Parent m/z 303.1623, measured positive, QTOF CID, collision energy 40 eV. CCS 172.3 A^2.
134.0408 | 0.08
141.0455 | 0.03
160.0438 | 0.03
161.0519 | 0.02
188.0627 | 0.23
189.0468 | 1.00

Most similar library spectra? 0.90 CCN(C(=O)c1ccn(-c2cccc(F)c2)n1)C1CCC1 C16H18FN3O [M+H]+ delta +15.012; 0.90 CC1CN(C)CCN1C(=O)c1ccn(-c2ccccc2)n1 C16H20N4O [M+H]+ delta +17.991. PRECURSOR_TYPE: [M+H]+. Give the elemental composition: C16H19FN4O. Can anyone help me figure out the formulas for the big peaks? 189.0468 C10H6FN2O+, 188.0627 C10H7FN3+. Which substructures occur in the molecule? amide; secondary amine; benzene ring; piperazine; pyrazole; aryl fluoride. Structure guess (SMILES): CC1CN(C(=O)c2ccn(-c3ccccc3F)n2)CC(C)N1.
